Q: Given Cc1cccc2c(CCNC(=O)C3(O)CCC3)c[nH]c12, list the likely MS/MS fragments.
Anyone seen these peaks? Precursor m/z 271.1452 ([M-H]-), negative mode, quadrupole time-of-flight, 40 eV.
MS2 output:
strong (>30%): 97.029 [C5H5O2-] 173.109 [C11H13N2-] 110.062 [C6H8NO-] 114.056 [C5H8NO2-] 86.025 [C3H4NO2-]
medium (5-30%): 215.118 [C13H15N2O-] 130.067 [C9H8N-]
Ion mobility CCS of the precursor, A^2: 174.9
